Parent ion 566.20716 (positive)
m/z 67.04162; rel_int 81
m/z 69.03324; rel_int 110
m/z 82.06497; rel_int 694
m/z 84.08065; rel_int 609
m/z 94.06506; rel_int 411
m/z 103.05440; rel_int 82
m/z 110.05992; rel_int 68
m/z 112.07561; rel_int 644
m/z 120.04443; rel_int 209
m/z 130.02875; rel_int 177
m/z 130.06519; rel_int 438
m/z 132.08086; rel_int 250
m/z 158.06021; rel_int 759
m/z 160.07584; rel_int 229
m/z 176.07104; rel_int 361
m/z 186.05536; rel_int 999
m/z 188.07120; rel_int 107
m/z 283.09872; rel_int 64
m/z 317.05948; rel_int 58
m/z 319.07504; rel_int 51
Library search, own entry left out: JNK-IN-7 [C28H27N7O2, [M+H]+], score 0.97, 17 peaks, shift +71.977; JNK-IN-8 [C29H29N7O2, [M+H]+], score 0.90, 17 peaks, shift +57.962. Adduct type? [M+H]+. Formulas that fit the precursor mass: C27H29FN7O4P (-0.7 ppm), C31H28ClN7O2 (+1.0 ppm), C14H35ClF3N9O7S (-3.9 ppm); 261 CHNOPSFCl formulas within 5 ppm. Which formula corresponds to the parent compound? C31H28ClN7O2. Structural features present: amide, tertiary amine, aniline nitrogen, benzene ring, indole, pyrimidine, aryl chloride. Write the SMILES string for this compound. CN(C)CC=CC(=O)Nc1cccc(C(=O)Nc2cccc(Nc3ncc(Cl)c(-c4c[nH]c5ccccc45)n3)c2)c1. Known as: THZ2. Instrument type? Orbitrap ID-X. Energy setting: NCE 60.
